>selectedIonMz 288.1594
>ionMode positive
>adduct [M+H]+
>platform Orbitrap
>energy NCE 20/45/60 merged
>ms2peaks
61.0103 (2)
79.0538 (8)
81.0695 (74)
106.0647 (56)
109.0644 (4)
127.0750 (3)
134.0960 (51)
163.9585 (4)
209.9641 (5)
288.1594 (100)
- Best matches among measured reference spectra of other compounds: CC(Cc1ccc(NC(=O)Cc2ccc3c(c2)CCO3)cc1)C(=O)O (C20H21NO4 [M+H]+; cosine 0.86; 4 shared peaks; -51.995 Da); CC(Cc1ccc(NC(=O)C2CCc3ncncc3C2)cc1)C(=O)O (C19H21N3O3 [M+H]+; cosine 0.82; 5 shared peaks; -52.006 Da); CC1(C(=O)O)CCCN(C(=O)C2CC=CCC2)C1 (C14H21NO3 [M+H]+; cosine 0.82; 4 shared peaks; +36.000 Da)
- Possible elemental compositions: C17H21NO3 (-0.1 ppm), C9H23ClFN5O2 (-1.1 ppm), C10H21N7OS (-2.5 ppm); 11 CHNOPSFCl formulas within 5 ppm
- Formula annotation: C17H21NO3
- Annotated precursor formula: C17H22NO3+
- Main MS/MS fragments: 134.0960 C9H12N+; 127.0750 C7H11O2+; 109.0644 C7H9O+; 106.0647 C7H8N+; 81.0695 C6H9+; 79.0538 C6H7+
- Output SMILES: O=C(O)C1CCC(C(=O)N2CCCc3ccccc32)CC1
